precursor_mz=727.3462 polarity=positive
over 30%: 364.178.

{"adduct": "[2M+H]+", "neutral_mass": "363.1695", "formula": "C20H21N5O2", "fragments": "364.178 C20H22N5O2+", "instrument": "Bruker timsTOF Pro 2", "collision_energy": "60 eV", "ccs": "281.5"}
